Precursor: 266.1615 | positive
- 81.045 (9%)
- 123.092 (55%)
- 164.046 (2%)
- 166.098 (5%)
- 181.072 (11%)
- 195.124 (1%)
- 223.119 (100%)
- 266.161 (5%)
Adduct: [M+H]+
Formula: C12H19N5O2
Groups: amide; urea; pyrazole
Smiles: CC(C)n1ccc(CNC(=O)C2CN(C)C(=O)N2)n1
Instrument: Bruker timsTOF Pro 2
Collision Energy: 20 eV
Ccs: 165.7
